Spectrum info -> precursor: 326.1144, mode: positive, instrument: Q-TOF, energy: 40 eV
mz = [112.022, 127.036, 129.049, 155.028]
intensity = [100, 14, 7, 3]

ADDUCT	[M+H]+
FORMULA	C15H17F2N3OS
NAME	1-[1-(2,6-difluorophenyl)propan-2-yl]-3-[(4-methyl-1,3-thiazol-2-yl)methyl]urea
SMILES	Cc1csc(CNC(=O)NC(C)Cc2c(F)cccc2F)n1
